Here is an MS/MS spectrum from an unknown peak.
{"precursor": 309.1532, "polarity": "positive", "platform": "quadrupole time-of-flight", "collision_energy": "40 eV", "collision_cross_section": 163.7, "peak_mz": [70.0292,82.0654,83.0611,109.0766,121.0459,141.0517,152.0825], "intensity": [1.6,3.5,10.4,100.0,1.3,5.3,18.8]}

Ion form [M+H]+; neutral M computed as 309.1532 - 1.0073 = 308.1459.
10 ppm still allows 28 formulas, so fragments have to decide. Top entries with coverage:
C12H19F3N4O2 -0.3 ppm, 100%
C10H16N10O2 +0.5 ppm, 100%
C15H18F2N4O +3.4 ppm, 100%
C8H15F3N10 +8.4 ppm, 100%
Product-ion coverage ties C15H18F2N4O with C10H16N10O2; formula assigned as C15H18F2N4O (+3.4 ppm, RDBE 8).
Given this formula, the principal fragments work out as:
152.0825 C7H10N3O+, loss of C8H9F2N
141.0517 C8H7F2+, loss of C7H12N4O
83.0611 C4H7N2+, loss of C11H12F2N2O
Substructures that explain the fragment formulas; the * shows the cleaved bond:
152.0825 *C(=O)NC(C)c1cnn(C)c1
141.0517 *CCc1ccc(F)cc1F
83.0611 *c1cnn(C)c1
Identity: 1-[2-(2,4-difluorophenyl)ethyl]-3-[1-(1-methyl-1H-pyrazol-4-yl)ethyl]urea, C15H18F2N4O, structure CC(NC(=O)NCCc1ccc(F)cc1F)c1cnn(C)c1.
